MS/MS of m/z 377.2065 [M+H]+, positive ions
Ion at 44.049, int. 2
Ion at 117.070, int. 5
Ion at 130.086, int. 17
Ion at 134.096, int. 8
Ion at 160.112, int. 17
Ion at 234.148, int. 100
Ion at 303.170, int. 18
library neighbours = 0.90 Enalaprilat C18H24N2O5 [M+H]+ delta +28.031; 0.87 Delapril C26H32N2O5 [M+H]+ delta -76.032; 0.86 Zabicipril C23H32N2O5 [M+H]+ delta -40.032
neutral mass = 376.1998
formula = C20H28N2O5
precursor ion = C20H29N2O5+
fragments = 303.170 C17H23N2O3+; 234.148 C14H20NO2+; 160.112 C11H14N+
class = Organic acids and derivatives > Carboxylic acids and derivatives > Amino acids, peptides, and analogues
smiles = CCOC(=O)C(CCc1ccccc1)NC(C)C(=O)N1CCCC1C(=O)O
name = enalapril
instrument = Orbitrap ID-X
collision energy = 30% (normalized)
